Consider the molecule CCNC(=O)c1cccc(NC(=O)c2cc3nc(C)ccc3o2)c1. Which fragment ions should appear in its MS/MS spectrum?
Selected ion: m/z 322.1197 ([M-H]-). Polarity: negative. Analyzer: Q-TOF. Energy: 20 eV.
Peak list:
#ProductMz	height (%)
118.030	8
132.046	17
189.067	100
322.121	27
CCS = 187.5
